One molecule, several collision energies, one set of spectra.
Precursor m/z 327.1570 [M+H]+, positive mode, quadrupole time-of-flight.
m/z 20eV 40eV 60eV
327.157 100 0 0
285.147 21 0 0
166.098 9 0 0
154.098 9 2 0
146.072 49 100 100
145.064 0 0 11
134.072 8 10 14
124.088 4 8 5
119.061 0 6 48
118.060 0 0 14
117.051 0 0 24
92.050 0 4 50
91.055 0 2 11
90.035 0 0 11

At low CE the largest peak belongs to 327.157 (C16H19N6O2+); by high CE, 146.072 (C8H8N3+) is largest.
FORMULA	C16H18N6O2
SMILES	CCN1CC(c2noc(Cn3ncc4cc(C)cnc43)n2)CC1=O
NAME	1-ethyl-4-[5-({5-methyl-1H-pyrazolo[3,4-b]pyridin-1-yl}methyl)-1,2,4-oxadiazol-3-yl]pyrrolidin-2-one
